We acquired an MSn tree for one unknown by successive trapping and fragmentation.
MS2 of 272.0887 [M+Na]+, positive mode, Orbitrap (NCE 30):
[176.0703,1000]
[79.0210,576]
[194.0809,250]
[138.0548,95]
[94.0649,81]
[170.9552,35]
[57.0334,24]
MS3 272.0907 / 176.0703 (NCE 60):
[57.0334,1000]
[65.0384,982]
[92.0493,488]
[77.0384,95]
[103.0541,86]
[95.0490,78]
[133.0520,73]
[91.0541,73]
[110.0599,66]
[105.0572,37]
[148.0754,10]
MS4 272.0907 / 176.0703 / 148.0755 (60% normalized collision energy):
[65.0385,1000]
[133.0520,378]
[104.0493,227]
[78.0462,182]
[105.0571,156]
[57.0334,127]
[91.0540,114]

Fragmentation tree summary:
C13H15NNaO4+, minus C3H5NaO2 gives C10H10NO2+, minus CO gives C9H10NO+
Based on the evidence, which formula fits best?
C13H15NO4
Top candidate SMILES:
c1cc(OC)c(N2CC(C(=O)O)CC2=O)cc1C
